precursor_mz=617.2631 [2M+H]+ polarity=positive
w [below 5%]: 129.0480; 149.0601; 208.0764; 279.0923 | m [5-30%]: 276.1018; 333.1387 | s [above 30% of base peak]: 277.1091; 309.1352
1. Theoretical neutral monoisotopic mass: 308.1273
2. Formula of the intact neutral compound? C17H16N4O2
3. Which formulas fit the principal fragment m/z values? 309.1352 C17H17N4O2+, 277.1091 C16H13N4O+, 208.0764 C14H10NO+, 149.0601 C9H9O2+
4. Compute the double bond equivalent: 12
5. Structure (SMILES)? COCc1cccc(C(=O)Nc2cccc(-c3nnc[nH]3)c2)c1
6. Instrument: Bruker timsTOF Pro 2
7. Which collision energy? stepped 20/40/60 eV
8. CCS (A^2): 241.2
